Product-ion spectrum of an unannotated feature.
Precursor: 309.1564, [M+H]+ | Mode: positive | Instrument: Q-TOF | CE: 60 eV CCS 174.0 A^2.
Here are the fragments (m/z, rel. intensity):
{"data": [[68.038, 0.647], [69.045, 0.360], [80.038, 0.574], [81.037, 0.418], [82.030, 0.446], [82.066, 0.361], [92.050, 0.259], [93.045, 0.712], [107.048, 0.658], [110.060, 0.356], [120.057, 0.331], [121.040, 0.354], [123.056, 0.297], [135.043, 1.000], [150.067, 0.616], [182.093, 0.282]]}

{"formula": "C14H20N4O4", "smiles": "COCc1nc(OC)cc(N2CC3(CC(O)CNC3=O)C2)n1"}
